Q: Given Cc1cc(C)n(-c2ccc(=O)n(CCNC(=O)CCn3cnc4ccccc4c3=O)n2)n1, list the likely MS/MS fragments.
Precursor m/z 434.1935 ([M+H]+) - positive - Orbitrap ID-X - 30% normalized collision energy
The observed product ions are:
MZ 55.0179 intensity 3
MZ 98.0599 intensity 27
MZ 147.0552 intensity 36
MZ 191.0928 intensity 6
MZ 201.0660 intensity 100
MZ 217.1086 intensity 20
MZ 226.0979 intensity 4
MZ 288.1460 intensity 48
MZ 434.1938 intensity 10
